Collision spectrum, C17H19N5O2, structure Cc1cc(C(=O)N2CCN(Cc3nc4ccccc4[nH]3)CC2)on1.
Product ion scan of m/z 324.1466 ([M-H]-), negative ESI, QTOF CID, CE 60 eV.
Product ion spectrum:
{"x": [82.031,117.046,125.039,130.054,131.062,142.041,143.060,170.071],
 "intensity": [3,5,2,100,12,5,8,4],
 "ann": ["C4H4NO-","C7H5N2-","","C8H6N2-","C8H7N2-","C8H4N3-","C9H7N2-","C10H8N3-"]}
